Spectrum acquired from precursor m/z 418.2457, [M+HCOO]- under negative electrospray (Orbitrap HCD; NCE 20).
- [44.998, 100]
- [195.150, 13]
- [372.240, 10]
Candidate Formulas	C20H31N5O2 (-0.7 ppm), C12H33ClFN9O (-1.5 ppm), C15H31F4N5O (+2.7 ppm), C19H35NO6 (+2.8 ppm), C17H32FN5O3 (-3.8 ppm); 10 CHNOPSFCl formulas within 5 ppm
Formula	C20H31N5O2
Fragments	372.240 C20H30N5O2-, 195.150 C11H19N2O-
Neutral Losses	CH2O2 (formic acid from the adduct) to 372.240
Smiles	CC(=O)N1CCN(C(=O)NCc2cnc3n2CCCC3)CC12CCCCC2
